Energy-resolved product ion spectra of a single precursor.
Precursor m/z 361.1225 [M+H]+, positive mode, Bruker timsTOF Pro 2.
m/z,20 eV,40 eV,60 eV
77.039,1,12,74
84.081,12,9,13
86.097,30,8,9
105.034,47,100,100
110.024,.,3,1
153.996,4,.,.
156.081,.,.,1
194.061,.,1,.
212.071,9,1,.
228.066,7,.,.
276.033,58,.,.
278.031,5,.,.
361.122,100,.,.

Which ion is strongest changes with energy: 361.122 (C18H21N2O4S+) at the low end, 105.034 (C7H5O+) at the high end.
Question: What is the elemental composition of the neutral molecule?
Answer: C18H20N2O4S
Question: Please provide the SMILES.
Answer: O=C(Nc1cc(S(=O)(=O)N2CCCCC2)ccc1O)c1ccccc1
